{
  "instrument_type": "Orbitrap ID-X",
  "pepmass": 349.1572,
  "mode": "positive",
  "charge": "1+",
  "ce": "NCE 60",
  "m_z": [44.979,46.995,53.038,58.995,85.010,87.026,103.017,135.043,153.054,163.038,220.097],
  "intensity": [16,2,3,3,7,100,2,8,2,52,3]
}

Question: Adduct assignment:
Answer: [M+H]+
Question: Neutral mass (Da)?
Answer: 348.1508
Question: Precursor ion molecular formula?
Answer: C18H25N2O3S+
Question: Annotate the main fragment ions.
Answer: 163.038 C9H7O3+; 135.043 C8H7O2+; 87.026 C4H7S+; 85.010 C4H5S+; 58.995 C2H3S+; 53.038 C4H5+; 44.979 CHS+
Question: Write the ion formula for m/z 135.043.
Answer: C8H7O2+
Question: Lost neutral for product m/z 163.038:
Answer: C9H18N2S
Question: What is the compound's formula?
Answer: C18H24N2O3S
Question: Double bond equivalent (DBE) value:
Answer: 8
Question: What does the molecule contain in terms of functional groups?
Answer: ester; amide; methoxy; tertiary amine; thioether; benzene ring
Question: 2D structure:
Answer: COC(=O)c1ccc(C(=O)N2CCCN(C3CCSC3)CC2)cc1
